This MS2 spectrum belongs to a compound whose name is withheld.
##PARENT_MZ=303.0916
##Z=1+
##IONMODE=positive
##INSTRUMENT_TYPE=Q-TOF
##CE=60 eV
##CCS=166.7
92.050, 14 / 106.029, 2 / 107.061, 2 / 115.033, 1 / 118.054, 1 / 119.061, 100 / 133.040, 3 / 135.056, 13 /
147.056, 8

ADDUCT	[M+H]+
FORMULA	C14H14N4O2S
GROUPS	amide, lactam, benzene ring
SMILES	CCc1nnsc1C(=O)N1CCC(=O)Nc2ccccc21
NAME	5-(4-ethyl-1,2,3-thiadiazole-5-carbonyl)-2,3,4,5-tetrahydro-1H-1,5-benzodiazepin-2-one
